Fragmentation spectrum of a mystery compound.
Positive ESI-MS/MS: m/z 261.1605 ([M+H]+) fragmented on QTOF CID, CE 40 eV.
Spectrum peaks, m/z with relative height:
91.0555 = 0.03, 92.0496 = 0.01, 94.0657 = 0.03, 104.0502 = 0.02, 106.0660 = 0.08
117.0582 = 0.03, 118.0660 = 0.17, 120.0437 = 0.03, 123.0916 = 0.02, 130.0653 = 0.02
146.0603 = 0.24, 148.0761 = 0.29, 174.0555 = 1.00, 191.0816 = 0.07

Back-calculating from [M+H]+, 261.1605 - 1.0073 yields a neutral mass of 260.1532 Da.
8 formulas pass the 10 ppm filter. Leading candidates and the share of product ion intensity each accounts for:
C8H20N8S +0.2 ppm, 61%
C15H20N2O2 +2.9 ppm, 100%
C10H21ClN6 +6.2 ppm, 81%
C8H17FN8O +8.8 ppm, 90%
Chosen: C15H20N2O2. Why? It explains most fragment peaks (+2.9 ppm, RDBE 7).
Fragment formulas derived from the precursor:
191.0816 C10H11N2O2+, loss of C5H10
174.0555 C10H8NO2+, loss of C5H13N
148.0761 C9H10NO+, loss of C6H11NO
146.0603 C9H8NO+, loss of C6H13NO
118.0660 C8H8N+, loss of C7H13NO2
117.0582 C8H7N+, loss of C7H14NO2
106.0660 C7H8N+, loss of C8H13NO2
91.0555 C7H7+, loss of C8H14N2O2; benzyl/tropylium
Q: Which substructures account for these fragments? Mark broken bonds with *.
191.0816 *NC(=O)c1ccc2c(c1)CCC(=O)N2
174.0555 *C(=O)c1ccc2c(c1)CCC(=O)N2
148.0761 *c1ccc2c(c1)CCC(=O)N2
146.0603 *c1ccc2c(c1)CCC(=O)N2
All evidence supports C15H20N2O2 with the connectivity CCC(C)(C)NC(=O)c1ccc2c(c1)CCC(=O)N2.
Similar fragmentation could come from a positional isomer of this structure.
